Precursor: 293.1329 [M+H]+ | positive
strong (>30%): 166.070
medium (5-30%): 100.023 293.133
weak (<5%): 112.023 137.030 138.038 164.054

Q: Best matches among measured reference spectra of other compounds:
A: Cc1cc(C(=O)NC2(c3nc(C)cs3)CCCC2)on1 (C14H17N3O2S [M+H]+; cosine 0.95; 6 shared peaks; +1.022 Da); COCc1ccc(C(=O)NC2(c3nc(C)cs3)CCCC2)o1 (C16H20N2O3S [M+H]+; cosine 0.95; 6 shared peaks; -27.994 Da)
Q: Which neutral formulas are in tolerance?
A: C9H19F3N2O5 (+3.5 ppm), C15H20N2O2S (+3.7 ppm), C16H21O3P (+9.6 ppm); 30 CHNOPSFCl formulas within 10 ppm
Q: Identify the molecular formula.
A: C15H20N2O2S
Q: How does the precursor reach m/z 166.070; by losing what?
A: C6H9NO2
Q: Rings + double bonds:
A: 7
Q: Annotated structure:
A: Cc1csc(C2(NC(=O)C34COCC3C4)CCCC2)n1
Q: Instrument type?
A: Bruker timsTOF Pro 2
Q: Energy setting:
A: 20/40/60 eV combined
